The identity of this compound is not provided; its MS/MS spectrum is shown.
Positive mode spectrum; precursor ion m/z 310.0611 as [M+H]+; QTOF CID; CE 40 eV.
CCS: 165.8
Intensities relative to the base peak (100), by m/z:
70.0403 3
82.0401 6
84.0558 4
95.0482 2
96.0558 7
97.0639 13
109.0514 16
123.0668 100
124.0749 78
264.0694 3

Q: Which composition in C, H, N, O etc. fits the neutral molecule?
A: C11H11N5O4S
Q: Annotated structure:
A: O=[N+]([O-])c1ccc(S(=O)(=O)N2CCCn3ncnc32)cc1
Q: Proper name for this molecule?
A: 4-(4-nitrobenzenesulfonyl)-4H,5H,6H,7H-[1,2,4]triazolo[1,5-a]pyrimidine
